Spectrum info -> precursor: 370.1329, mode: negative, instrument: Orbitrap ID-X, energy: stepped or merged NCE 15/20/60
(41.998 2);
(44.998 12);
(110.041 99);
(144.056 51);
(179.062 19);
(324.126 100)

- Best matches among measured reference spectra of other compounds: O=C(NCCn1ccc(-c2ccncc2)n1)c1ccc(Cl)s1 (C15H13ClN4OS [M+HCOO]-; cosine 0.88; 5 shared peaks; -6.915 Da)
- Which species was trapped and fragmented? [M+HCOO]-
- Based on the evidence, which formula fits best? C17H16FN5O
- Which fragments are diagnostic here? 41.998 = cyanate
- Structure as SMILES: O=C(NCCn1ccc(-c2ccccn2)n1)Nc1ccc(F)cc1
